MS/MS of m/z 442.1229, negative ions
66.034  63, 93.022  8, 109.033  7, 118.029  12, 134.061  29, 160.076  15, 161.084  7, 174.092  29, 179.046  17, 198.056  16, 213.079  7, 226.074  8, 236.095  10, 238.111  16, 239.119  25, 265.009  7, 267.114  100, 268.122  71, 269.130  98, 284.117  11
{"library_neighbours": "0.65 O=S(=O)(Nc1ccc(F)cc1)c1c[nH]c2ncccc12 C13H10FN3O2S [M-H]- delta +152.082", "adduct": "[M-H]-", "formula": "C22H22FN3O4S", "fragments": "269.130 C16H17N2O2-, 268.122 C16H16N2O2-, 267.114 C16H15N2O2-, 134.061 C8H8NO-, 66.034 C4H4N-", "rdbe": "13", "smiles": "COc1ccc(CN(C(=O)c2cc(S(=O)(=O)Nc3ccccc3F)c[nH]2)C2CC2)cc1", "instrument": "Orbitrap ID-X", "collision_energy": "NCE 45%"}
